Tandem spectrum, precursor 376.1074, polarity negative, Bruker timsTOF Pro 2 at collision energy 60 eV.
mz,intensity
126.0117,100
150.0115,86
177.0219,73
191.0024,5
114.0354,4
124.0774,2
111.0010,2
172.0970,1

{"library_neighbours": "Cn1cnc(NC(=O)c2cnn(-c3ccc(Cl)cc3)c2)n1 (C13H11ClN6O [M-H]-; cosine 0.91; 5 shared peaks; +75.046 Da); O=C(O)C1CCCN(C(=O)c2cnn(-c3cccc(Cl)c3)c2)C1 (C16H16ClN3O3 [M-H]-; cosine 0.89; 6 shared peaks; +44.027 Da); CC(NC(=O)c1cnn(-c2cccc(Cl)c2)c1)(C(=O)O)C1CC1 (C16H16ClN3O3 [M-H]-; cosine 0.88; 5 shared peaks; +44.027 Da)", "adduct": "[M-H]-", "neutral_mass": "377.1142", "formula": "C18H20ClN3O4", "fragments": "177.0219 C9H6ClN2-", "smiles": "O=C(O)CCN(C(=O)c1cnn(-c2ccc(Cl)cc2)c1)C1CCOCC1"}
